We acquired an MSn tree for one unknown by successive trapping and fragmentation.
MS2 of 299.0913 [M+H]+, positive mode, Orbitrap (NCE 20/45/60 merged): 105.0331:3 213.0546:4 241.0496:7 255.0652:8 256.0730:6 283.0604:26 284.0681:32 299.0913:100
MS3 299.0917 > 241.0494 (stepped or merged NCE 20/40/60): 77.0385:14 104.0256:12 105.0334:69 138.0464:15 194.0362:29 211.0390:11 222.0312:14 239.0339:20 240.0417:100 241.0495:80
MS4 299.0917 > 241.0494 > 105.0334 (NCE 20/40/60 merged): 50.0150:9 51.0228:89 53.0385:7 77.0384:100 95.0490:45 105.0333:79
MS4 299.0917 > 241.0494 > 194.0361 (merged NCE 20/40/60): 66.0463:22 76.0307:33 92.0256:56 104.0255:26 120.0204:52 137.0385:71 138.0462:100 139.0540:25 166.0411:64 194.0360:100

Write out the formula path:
C17H15O5+ -(C3H6O)-> C14H9O4+
1. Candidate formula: C17H14O5
2. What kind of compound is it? Phenylpropanoids and polyketides / Flavonoids
3. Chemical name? 5-Hydroxy-3,7-dimethoxyflavone
4. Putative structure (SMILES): COc1cc(O)c2c(=O)c(OC)c(-c3ccccc3)oc2c1
